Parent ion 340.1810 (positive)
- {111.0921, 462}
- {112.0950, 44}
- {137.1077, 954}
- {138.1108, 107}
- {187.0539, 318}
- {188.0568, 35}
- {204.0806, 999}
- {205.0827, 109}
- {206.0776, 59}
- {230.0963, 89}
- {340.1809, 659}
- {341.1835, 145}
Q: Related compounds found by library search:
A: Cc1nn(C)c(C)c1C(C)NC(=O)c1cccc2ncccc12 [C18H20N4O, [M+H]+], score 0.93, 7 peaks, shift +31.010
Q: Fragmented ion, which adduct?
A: [M+H]+
Q: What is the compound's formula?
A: C15H25N5O2S
Q: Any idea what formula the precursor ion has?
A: C15H26N5O2S+
Q: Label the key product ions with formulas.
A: 230.0963 C9H16N3O2S+, 137.1077 C8H13N2+, 111.0921 C6H11N2+
Q: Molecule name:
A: 1-ethyl-3,5-dimethyl-N-[1-(1,3,5-trimethyl-1H-pyrazol-4-yl)ethyl]-1H-pyrazole-4-sulfonamide
Q: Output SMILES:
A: CCn1nc(C)c(S(=O)(=O)NC(C)c2c(C)nn(C)c2C)c1C
Q: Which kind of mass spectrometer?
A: Bruker timsTOF Pro 2
Q: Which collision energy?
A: 20 eV
Q: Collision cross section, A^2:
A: 181.7
